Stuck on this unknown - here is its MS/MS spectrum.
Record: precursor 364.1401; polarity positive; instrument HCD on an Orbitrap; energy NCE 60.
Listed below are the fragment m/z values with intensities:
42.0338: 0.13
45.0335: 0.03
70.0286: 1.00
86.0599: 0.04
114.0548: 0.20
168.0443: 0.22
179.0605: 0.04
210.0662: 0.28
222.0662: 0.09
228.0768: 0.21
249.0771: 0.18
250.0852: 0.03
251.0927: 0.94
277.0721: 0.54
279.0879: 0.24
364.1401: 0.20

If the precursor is [M+H]+, then M = 364.1401 - 1.0073 = 363.1328 Da.
Accurate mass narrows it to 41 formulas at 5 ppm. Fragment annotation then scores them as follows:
C19H17N5O3 -0.9 ppm, 100%
C10H19FN9O3P -1.2 ppm, 100%
C13H18N9O2P +2.0 ppm, 100%
Equal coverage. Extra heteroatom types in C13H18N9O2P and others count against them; C19H17N5O3 stands (-0.9 ppm, RDBE 14).
Interpreting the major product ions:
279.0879 C15H11N4O2+, loss of C4H7NO
277.0721 C15H9N4O2+, loss of morpholine (C4H9NO)
251.0927 C14H11N4O+, loss of C5H7NO2
210.0662 C12H8N3O+, loss of C7H10N2O2
70.0286 C3H4NO+, loss of C16H14N4O2
Each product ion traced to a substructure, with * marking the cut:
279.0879 *C(=O)c1cnc2ccc(-c3ccc4oc(N)nc4c3)cn12
277.0721 *C(=O)c1cnc2ccc(-c3ccc4oc(N)nc4c3)cn12
251.0927 *c1cnc2ccc(-c3ccc4oc(N)nc4c3)cn12
Name: Serabelisib; Formula: C19H17N5O3; SMILES: Nc1nc2cc(-c3ccc4ncc(C(=O)N5CCOCC5)n4c3)ccc2o1
